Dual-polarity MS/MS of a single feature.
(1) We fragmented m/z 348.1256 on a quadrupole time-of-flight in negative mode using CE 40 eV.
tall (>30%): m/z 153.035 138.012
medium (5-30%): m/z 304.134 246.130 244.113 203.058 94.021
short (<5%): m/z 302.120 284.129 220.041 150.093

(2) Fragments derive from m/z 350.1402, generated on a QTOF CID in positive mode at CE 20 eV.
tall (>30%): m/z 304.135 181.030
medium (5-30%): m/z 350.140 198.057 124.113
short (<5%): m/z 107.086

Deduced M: 349.1329 from 348.1256 as [M-H]-; 349.1329 from 350.1402 as [M+H]+.
Question: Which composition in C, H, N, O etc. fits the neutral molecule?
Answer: C18H20FNO5
Question: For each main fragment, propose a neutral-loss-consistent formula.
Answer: from the [M+H]+ precursor, 304.135 C17H19FNO3+, 198.057 C9H9FNO3+, 181.030 C9H6FO3+, 124.113 C8H14N+
Question: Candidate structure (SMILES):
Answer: COC(=O)c1cc(F)cc(C(=O)N2C(C(=O)O)CC3CCCCC32)c1
Question: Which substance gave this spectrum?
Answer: 1-[3-fluoro-5-(methoxycarbonyl)benzoyl]-octahydro-1H-indole-2-carboxylic acid
